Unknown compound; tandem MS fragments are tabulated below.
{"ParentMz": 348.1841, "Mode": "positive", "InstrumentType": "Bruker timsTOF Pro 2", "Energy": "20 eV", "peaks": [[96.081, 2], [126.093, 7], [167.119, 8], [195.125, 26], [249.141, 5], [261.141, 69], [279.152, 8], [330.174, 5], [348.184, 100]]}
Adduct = [M+H]+
Neutral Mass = 347.1758
Precursor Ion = C17H23FN5O2+
Fragments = 330.174 C17H21FN5O+, 279.152 C15H20FN2O2+, 261.141 C15H18FN2O+, 249.141 C14H18FN2O+, 126.093 C7H12NO+
Neutral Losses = H2O (water) to 330.174
Formula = C17H22FN5O2
Rdbe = 9
Groups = amide, alcohol, tertiary amine, benzene ring, piperidine, aryl fluoride
Smiles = O=C(CN1CCCC(O)(Cn2ccnn2)C1)NCc1ccccc1F
